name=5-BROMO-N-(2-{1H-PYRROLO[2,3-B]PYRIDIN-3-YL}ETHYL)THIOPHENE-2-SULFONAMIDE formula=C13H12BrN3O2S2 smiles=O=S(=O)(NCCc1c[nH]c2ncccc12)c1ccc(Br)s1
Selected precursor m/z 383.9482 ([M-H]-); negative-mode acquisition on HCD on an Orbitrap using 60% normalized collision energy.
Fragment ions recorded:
# abundant, > 30 %
78.919 [Br-], 80.980 [C4HS-]
# less abundant, 5–30 %
44.998, 94.983, 146.073, 159.953 [C4H2NO2S2-], 160.907 [C4H2BrS-], 172.052, 239.880 [C4H3BrNO2S2-]
# low abundance, ≤ 5 %
64.970 [HO2S-], 174.068
